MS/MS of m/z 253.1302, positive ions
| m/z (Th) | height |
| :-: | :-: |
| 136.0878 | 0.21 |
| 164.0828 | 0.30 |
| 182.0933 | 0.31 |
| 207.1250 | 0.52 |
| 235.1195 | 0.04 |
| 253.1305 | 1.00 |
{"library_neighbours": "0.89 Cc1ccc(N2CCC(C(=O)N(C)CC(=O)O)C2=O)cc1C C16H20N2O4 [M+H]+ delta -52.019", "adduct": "[M+H]+", "candidate_formulas": "C11H16N4O3 (+2.7 ppm), C9H18F2N4S (+3.6 ppm), C10H21ClN2O3 (-4.5 ppm), C9H13FN8 (-7.1 ppm); 11 CHNOPSFCl formulas within 10 ppm", "formula": "C11H16N4O3", "fragments": "235.1195 C11H15N4O2+; 207.1250 C10H15N4O+; 164.0828 C8H10N3O+; 136.0878 C7H10N3+", "rdbe": "6", "groups": "carboxylic acid, amide", "smiles": "CN(CC(=O)O)C(=O)Cc1nc(C2CC2)nn1C", "instrument": "Bruker timsTOF Pro 2", "collision_energy": "20 eV", "ccs": "157.9"}
